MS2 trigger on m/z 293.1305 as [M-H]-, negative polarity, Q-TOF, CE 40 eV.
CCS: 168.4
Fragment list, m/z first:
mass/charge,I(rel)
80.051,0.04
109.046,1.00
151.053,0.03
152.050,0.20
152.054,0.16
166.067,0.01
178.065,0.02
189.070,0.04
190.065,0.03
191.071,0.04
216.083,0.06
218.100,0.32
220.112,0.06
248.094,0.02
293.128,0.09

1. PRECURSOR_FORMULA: C15H18FN2O3-
2. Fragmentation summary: 218.100 C13H13FNO-, 152.054 C8H7FNO-, 109.046 C7H6F-
3. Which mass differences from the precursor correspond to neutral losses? C2H5NO2 (glycine) to 218.100
4. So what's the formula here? C15H19FN2O3
5. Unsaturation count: 7
6. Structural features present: carboxylic acid; amide; secondary amine; benzene ring; pyrrolidine; aryl fluoride
7. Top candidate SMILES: Cc1cc(C(=O)N2CCC(C)(NCC(=O)O)C2)ccc1F
